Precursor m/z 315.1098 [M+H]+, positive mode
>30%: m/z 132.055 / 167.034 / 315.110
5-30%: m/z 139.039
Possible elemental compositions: C9H20Cl2N6O2 (+0.1 ppm), C16H10N8 (-1.0 ppm), C12H23FO4S2 (+1.1 ppm), C15H14N4O4 (+3.2 ppm); 25 CHNOPSFCl formulas within 5 ppm
Molecular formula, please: C15H14N4O4
Which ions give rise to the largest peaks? 167.034 C8H7O4+, 139.039 C7H7O3+, 132.055 C7H6N3+
State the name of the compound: 2-[(6-methyl-4-oxo-4H-pyran-3-yl)oxy]-N-([1,2,4]triazolo[4,3-a]pyridin-3-ylmethyl)acetamide
Putative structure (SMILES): c1ccn2c(CNC(=O)COc3coc(C)cc3=O)nnc2c1
MS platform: Orbitrap ID-X
Which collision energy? NCE 20
